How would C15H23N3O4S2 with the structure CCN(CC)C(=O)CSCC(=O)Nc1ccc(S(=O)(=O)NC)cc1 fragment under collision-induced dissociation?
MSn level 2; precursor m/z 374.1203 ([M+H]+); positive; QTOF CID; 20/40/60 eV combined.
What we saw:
# BIG PEAKS (>30%)
86.0964, 160.0796, 188.0747
# MID-SIZE PEAKS (5-30%)
72.0809, 162.0756, 190.0707, 199.0541, 374.1213
# SMALL PEAKS (<5%)
74.0964, 100.0756, 105.0572, 106.0656, 118.0688, 132.0455, 146.0640, 273.0353, 279.1170, 343.0781
